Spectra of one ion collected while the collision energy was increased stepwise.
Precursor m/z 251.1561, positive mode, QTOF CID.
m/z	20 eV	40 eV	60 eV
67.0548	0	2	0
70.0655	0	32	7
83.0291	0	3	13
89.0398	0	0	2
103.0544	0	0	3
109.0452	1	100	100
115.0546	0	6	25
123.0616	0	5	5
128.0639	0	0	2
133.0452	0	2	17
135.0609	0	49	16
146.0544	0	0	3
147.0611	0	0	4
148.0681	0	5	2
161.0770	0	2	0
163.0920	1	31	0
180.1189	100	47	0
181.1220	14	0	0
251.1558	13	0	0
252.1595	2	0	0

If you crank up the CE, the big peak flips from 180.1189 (C11H15FN+) to 109.0452 (C7H6F+).
{"adduct": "[M+H]+", "fragments": "180.1189 C11H15FN+, 163.0920 C11H12F+, 135.0609 C9H8F+, 133.0452 C9H6F+, 115.0546 C9H7+, 109.0452 C7H6F+, 70.0655 C4H8N+", "formula": "C14H19FN2O", "smiles": "CC(N)C(=O)N1CCCC1Cc1cccc(F)c1"}
